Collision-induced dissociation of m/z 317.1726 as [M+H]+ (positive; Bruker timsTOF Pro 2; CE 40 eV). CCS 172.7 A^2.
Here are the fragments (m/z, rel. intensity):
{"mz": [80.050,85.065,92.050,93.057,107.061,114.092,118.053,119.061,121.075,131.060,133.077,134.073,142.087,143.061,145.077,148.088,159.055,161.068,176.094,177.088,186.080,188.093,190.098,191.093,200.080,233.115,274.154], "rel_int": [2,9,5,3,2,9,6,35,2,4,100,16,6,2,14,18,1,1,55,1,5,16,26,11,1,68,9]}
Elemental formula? C15H20N6O2. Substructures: amide; benzene ring. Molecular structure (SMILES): Cn1nnnc1-c1cccc(NC(=O)CNC(=O)C(C)(C)C)c1.
